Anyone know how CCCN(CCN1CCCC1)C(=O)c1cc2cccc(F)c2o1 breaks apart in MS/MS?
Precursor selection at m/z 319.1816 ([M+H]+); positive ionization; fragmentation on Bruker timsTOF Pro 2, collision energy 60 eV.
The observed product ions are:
107.030 <0.31>, 163.020 <1.00>, 206.062 <0.06>
CCS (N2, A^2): 177.4
